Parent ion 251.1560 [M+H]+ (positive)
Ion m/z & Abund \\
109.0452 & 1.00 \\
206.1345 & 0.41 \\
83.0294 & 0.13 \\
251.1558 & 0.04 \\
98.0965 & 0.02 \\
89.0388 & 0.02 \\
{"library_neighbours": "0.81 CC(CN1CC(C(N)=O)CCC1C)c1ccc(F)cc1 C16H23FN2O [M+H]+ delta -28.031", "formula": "C14H19FN2O", "fragments": "206.1345 C13H17FN+; 109.0452 C7H6F+", "diagnostic_ions": "109.0452 = fluorobenzyl", "groups": "amide; secondary amine; benzene ring; aryl fluoride", "name": "1-{[(4-fluorophenyl)methyl]amino}cyclohexane-1-carboxamide", "smiles": "NC(=O)C1(NCc2ccc(F)cc2)CCCCC1", "instrument": "Bruker timsTOF Pro 2", "collision_energy": "stepped 20/40/60 eV", "ccs": "157.7"}
